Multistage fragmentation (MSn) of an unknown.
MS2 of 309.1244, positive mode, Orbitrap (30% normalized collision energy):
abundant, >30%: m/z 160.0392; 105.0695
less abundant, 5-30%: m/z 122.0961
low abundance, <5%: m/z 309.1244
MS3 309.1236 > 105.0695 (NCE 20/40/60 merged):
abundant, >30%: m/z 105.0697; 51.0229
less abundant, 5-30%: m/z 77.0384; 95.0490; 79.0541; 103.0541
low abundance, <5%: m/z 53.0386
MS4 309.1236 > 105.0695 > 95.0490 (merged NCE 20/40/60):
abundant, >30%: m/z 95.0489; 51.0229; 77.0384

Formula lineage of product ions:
C18H17N2O3+ -(C10H8N2O3)-> C8H9+
adduct: [M+H]+
formula: C18H16N2O3
smiles: O=C(CN1C(=O)c2ccccc2C1=O)NCCc1ccccc1
